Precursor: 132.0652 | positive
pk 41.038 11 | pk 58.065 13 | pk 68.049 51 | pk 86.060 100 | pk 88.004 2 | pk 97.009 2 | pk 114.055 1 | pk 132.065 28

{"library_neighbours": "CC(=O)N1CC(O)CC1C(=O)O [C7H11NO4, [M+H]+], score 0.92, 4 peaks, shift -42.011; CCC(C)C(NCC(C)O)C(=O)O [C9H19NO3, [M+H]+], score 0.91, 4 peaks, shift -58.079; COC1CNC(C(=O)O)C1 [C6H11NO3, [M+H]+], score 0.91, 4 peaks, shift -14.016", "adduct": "[M+H]+", "formula": "C5H9NO3", "class": "Organic acids and derivatives > Carboxylic acids and derivatives > Amino acids, peptides, and analogues", "smiles": "N1CC(O)CC1C(=O)O", "name": "L-Hydroxyproline", "reported_from": "Vicia faba, Caenorhabditis elegans, Homo sapiens", "instrument": "Orbitrap ID-X", "collision_energy": "merged NCE 20/30/60"}
